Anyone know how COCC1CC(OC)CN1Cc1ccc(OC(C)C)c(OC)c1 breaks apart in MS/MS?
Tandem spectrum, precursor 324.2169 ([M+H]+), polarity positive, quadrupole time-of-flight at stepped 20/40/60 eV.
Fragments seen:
(94.0416 11) [C6H6O+],(122.0365 16) [C7H6O2+],(137.0601 100) [C8H9O2+],(179.1074 13) [C11H15O2+]
Ion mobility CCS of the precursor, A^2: 181.4
